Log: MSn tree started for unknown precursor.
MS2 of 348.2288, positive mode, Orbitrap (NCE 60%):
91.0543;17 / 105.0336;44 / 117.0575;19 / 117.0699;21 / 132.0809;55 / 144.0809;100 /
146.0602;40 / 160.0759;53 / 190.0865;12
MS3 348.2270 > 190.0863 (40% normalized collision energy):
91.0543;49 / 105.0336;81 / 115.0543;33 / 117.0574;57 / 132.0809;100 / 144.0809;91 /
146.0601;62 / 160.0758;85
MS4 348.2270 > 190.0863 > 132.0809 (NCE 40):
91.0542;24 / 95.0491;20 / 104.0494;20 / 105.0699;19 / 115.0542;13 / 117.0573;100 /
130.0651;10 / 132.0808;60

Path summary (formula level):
C19H30N3O3+ -(C8H18N2O)-> C11H12NO2+ -(C2H2O2)-> C9H10N+
Q: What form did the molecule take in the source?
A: [M+H]+
Q: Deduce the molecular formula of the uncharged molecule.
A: C19H29N3O3
Q: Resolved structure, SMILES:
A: CC(C)(O)CN1CCN(C(=O)c2ccccc2N2CCOCC2)CC1
